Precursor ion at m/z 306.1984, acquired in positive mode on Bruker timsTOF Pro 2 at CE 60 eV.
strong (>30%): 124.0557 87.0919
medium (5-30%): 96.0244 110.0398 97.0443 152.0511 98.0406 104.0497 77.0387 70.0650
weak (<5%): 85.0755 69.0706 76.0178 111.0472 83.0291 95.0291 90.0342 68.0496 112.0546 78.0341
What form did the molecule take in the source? [M+H]+. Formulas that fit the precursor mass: C14H25F2N3O2 (-1.2 ppm), C17H24FN3O (+2.6 ppm), C10H21F2N9 (+7.6 ppm); 13 CHNOPSFCl formulas within 10 ppm. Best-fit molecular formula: C17H24FN3O. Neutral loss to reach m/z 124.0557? C10H18N2O. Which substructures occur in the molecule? amide; tertiary amine; pyridine; piperazine; aryl fluoride. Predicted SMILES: O=C(CCc1cncc(F)c1)N1CCN(C2CCCC2)CC1.
